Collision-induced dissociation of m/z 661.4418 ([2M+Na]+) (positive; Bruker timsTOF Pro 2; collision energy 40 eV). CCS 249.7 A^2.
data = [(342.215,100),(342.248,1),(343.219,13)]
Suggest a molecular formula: C18H29N3O2
What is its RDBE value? 6
